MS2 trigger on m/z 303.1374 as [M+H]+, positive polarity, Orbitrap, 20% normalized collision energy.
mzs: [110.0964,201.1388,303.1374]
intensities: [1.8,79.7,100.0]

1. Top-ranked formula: C16H19ClN4
2. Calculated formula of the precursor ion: C16H20ClN4+
3. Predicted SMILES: Clc1cnn(C2CC3CCC(C2)N3Cc2cccnc2)c1
